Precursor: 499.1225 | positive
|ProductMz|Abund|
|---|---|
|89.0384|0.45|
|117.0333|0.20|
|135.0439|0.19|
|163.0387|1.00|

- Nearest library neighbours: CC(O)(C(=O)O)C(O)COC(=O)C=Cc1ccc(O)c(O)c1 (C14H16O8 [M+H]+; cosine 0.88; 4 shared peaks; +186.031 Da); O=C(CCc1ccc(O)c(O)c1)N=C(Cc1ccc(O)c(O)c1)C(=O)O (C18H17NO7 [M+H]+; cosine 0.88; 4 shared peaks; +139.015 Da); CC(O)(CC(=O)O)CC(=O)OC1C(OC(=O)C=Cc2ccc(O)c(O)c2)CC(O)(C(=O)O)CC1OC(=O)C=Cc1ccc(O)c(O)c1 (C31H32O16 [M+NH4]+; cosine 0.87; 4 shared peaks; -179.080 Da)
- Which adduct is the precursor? [M+H-H2O]+
- Possible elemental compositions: C25H24O12 (-1.9 ppm), C16H31F2O12PS (+3.1 ppm), C16H18F2N10O8 (-3.7 ppm), C19H30Cl2N2O10 (-3.8 ppm), C21H24Cl2F6N4 (-4.7 ppm); 285 CHNOPSFCl formulas within 5 ppm
- What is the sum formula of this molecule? C25H24O12
- Which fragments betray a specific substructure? 163.0387 = caffeoyl acylium
- NP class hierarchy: Shikimates and Phenylpropanoids > Phenylpropanoids (C6-C3) > Cinnamic acids and derivatives
- Present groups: carboxylic acid; ester; phenol; alcohol; benzene ring
- Which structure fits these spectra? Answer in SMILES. c1(C=CC(=O)OC2C(O)CC(O)(C(=O)O)CC2OC(=O)C=Cc2ccc(O)c(O)c2)ccc(O)c(O)c1
- Instrument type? Orbitrap ID-X, MSn scans merged into one pseudo-MS2
- Collision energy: stepped or merged NCE 20/30/40/60
